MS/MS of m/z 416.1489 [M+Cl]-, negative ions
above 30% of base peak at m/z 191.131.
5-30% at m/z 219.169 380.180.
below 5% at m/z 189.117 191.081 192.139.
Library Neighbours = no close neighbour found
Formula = C20H23N5O3
Precursor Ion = C20H23ClN5O3-
Fragments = 191.131 C10H15N4-
Groups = amide, lactam, benzene ring, piperidine
Smiles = O=C(CN1C(=O)COc2ccccc21)N1CCCC(c2n[nH]c(C3CC3)n2)C1
Instrument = Bruker timsTOF Pro 2
Collision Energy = 40 eV
Ccs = 203.9
